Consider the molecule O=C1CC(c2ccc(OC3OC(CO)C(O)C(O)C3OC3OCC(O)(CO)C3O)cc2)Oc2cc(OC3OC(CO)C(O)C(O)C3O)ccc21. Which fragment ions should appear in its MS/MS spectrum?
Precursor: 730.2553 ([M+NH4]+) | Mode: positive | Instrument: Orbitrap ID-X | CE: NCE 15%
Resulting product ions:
abundant | 257.0811; 419.1345
